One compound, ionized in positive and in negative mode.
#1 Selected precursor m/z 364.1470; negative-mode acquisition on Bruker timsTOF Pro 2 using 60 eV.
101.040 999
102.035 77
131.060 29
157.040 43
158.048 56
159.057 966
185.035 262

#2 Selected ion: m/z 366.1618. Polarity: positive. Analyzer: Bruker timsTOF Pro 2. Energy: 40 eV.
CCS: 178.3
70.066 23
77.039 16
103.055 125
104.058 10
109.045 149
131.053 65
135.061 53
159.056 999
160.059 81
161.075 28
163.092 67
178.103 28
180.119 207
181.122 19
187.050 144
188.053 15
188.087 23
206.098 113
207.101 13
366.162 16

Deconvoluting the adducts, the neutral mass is 365.1543 from 364.1470 as [M-H]-, 365.1545 from 366.1618 as [M+H]+.
Q: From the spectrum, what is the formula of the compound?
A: C21H20FN3O2
Q: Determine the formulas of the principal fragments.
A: from the [M+H]+ precursor, 187.050 C10H7N2O2+; 180.119 C11H15FN+; 159.056 C9H7N2O+; 109.045 C7H6F+; 103.055 C8H7+
Q: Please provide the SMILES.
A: O=C(Cc1n[nH]c(=O)c2ccccc12)N1CCCC1Cc1cccc(F)c1
Q: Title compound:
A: 4-(2-{2-[(3-fluorophenyl)methyl]pyrrolidin-1-yl}-2-oxoethyl)-1,2-dihydrophthalazin-1-one
